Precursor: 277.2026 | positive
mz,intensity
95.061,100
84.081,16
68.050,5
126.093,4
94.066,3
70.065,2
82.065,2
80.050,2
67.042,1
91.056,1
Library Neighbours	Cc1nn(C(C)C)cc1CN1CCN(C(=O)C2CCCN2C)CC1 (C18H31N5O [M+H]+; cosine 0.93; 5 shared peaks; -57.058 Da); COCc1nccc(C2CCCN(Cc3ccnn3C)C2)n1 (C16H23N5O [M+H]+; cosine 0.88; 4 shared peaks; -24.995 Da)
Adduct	[M+H]+
Neutral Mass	276.1950
Formula	C15H24N4O
Diagnostic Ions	70.065 = pyrrolinium (proline/pyrrolidine immonium)
Smiles	C1CC(CN(C(C)=O)C2CC2)N(Cc2ccnn2C)C1
Instrument	Bruker timsTOF Pro 2
Collision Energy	60 eV
Ccs	159.5
